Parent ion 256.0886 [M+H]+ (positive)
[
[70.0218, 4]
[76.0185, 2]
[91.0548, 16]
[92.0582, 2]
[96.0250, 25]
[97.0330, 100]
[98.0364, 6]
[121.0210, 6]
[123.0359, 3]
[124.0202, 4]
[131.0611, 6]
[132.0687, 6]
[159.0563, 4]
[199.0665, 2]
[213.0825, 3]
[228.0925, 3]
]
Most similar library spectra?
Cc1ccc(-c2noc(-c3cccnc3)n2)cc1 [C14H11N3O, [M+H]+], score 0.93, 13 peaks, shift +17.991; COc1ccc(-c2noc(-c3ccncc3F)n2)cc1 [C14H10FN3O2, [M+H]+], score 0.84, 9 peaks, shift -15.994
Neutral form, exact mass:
255.0808
Chemical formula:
C14H10FN3O
Unsaturation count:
11
What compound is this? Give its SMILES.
Cc1ccc(-c2noc(-c3cncc(F)c3)n2)cc1
MS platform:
Bruker timsTOF Pro 2
Which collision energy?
40 eV
Collision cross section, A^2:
164.5
